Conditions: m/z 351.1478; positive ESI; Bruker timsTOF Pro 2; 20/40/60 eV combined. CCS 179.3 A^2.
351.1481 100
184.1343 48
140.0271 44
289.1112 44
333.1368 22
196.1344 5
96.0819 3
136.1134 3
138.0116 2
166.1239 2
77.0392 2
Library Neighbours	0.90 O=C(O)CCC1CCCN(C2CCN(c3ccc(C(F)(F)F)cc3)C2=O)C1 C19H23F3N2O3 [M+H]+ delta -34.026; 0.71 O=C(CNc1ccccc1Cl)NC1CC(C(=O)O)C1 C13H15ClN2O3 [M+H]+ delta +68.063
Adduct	[M+H]+
Formula	C18H23ClN2O3
Fragments	289.1112 C16H18ClN2O+, 184.1343 C10H18NO2+, 140.0271 C7H7ClN+
Smiles	O=C(O)CCC1CCCN(C2CCN(c3ccccc3Cl)C2=O)C1
